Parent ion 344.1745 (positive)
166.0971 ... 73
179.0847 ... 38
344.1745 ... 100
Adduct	[M+H]+
Formula	C14H25N5O3S
Fragments	179.0847 C6H15N2O2S+; 166.0971 C8H12N3O+
Rdbe	5
Smiles	CCn1nc(C)c(NC(=O)N2CCCN(S(C)(=O)=O)CC2)c1C
Instrument	Orbitrap ID-X
Collision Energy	NCE 20
